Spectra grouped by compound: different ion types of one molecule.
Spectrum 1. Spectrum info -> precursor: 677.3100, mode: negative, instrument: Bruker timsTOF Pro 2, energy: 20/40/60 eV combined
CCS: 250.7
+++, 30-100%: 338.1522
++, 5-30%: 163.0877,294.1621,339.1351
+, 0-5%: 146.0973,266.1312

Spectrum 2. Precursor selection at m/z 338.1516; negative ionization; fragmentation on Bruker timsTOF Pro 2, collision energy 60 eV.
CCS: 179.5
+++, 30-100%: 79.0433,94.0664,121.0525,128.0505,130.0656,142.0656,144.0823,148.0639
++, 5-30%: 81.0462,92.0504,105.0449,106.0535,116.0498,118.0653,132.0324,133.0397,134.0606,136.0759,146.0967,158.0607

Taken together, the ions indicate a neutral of 339.1586 from 677.3100 as [2M-H]-, 339.1589 from 338.1516 as [M-H]-.
1. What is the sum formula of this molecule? C19H21N3O3
2. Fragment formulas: from the [2M-H]- precursor, 338.1522 C19H20N3O3-; 294.1621 C18H20N3O-; 163.0877 C9H11N2O-
3. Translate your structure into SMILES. c1cccc2c1C(CC(=O)O)CCN2C(=O)C1CC1c1cnn(C)c1
